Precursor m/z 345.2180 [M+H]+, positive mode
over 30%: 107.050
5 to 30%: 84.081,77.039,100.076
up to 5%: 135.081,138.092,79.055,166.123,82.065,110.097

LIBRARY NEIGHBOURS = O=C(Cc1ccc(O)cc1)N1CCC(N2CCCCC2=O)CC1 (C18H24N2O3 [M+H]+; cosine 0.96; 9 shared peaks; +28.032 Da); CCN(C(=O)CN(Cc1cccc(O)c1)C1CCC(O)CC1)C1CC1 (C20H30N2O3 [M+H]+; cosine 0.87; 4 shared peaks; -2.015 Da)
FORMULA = C20H28N2O3
DIAGNOSTIC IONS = 107.050 = hydroxybenzyl; 84.081 = tetrahydropyridinium (piperidine type); 77.039 = phenyl
SMILES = CCOc1ccc(CC(=O)N2CCC(N3CCCCC3=O)CC2)cc1
NAME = 1'-[2-(4-ethoxyphenyl)acetyl]-[1,4'-bipiperidin]-2-one
INSTRUMENT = Bruker timsTOF Pro 2
COLLISION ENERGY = 60 eV
CCS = 188.7
